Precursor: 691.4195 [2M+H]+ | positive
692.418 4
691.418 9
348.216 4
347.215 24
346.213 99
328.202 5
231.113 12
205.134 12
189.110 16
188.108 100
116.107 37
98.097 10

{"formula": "C19H27N3O3", "smiles": "O=C(NCc1ccc(N2CCCCC2=O)cc1)NC1CCCCC1O", "name": "3-(2-hydroxycyclohexyl)-1-{[4-(2-oxopiperidin-1-yl)phenyl]methyl}urea", "instrument": "Bruker timsTOF Pro 2", "collision_energy": "stepped 20/40/60 eV", "ccs": "258.1"}
